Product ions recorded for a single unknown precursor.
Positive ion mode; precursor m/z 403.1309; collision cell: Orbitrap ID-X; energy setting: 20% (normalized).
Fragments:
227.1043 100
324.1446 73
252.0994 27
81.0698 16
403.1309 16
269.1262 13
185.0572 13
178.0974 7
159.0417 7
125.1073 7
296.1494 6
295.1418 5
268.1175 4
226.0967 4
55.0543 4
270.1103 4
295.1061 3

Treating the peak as [M+H]+ leaves a neutral of 403.1309 - 1.0073 = 402.1236 Da.
91 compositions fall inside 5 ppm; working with C18H21F3N2O3S (+2.8 ppm; RDBE 8).
Major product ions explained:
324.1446 C17H19F3N2O+, loss of CH3O2S
269.1262 C14H16F3N2+, loss of C4H6O3S
227.1043 C13H14F3+, loss of C5H8N2O3S
185.0572 C10H8F3+, loss of C8H14N2O3S
81.0698 C6H9+, loss of C12H13F3N2O3S
So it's CC(c1nc(C2(c3cccc(C(F)(F)F)c3)CCCCC2)no1)S(C)(=O)=O, which fits C18H21F3N2O3S.
